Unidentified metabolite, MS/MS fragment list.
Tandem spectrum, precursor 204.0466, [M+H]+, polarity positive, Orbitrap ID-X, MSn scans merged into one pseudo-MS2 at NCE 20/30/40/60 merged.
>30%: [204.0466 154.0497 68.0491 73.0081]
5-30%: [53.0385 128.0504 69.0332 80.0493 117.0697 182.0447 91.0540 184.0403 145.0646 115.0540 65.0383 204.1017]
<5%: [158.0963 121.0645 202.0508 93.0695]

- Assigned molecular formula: C8H7F2NO3
- SMILES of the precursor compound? O=C(O)c1oc(C2CC2)nc1C(F)F
